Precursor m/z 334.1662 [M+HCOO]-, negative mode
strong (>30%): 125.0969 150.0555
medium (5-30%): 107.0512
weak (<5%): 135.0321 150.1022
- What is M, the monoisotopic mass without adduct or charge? 289.1678
- Based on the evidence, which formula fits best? C17H23NO3
- formula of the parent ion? C18H24NO5-
- For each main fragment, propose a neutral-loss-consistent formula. 150.0555 C8H8NO2-; 125.0969 C8H13O-; 107.0512 C7H7O-
- What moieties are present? amide, alcohol, methoxy, benzene ring
- Structure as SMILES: COc1cccc(C(=O)NCCC2(O)CC3CCC2C3)c1
- Identify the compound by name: N-(2-{2-hydroxybicyclo[2.2.1]heptan-2-yl}ethyl)-3-methoxybenzamide
- Instrument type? Bruker timsTOF Pro 2
- Which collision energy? 60 eV
- CCS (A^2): 179.2
